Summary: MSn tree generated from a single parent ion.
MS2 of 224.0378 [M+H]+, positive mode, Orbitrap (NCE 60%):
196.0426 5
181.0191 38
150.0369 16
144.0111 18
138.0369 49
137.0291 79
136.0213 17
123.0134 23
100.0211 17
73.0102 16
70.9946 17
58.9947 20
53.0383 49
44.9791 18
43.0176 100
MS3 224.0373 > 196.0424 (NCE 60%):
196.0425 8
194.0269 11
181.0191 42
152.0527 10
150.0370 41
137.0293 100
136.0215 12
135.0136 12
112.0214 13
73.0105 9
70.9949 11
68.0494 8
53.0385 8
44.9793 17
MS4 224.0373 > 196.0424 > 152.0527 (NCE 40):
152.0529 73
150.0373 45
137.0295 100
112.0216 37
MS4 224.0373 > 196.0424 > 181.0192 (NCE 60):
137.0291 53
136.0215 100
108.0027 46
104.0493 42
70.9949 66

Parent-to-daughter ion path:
C10H10NO3S+ -(CO)-> C9H10NO2S+ -(CO2)-> C8H10NS+
C10H10NO3S+ -(CO)-> C9H10NO2S+ -(CH3)-> C8H7NO2S+
1. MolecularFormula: C10H9NO3S
2. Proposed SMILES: Cc1ccc(-c2nc(C)c(C(=O)O)s2)o1
